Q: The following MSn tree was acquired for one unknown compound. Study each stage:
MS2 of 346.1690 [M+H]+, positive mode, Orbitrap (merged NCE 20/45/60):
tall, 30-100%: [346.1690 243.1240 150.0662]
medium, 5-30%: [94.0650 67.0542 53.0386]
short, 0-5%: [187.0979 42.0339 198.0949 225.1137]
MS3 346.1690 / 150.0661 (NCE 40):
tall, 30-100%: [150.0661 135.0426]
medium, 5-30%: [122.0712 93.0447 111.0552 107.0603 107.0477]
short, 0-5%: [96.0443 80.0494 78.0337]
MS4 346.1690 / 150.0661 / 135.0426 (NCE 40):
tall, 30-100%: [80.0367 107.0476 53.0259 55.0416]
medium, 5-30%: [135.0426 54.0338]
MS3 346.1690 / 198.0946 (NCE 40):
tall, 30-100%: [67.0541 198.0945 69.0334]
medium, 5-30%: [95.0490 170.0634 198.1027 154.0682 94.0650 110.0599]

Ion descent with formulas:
C17H24N5OS+, minus C7H8N4 gives C10H16NOS+
formula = C17H23N5OS
smiles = Cn1c(N2CCCC(C(=O)N3CCSCC3)C2)nc2cccnc21
